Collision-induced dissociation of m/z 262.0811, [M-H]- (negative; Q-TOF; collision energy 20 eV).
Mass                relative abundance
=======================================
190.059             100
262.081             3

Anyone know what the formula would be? C10H12F3N3O2. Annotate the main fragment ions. 190.059 C7H7F3N3-. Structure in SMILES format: Cc1cc(C(F)(F)F)nc(N(C)CCC(=O)O)n1. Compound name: 3-{methyl[4-methyl-6-(trifluoromethyl)pyrimidin-2-yl]amino}propanoic acid.
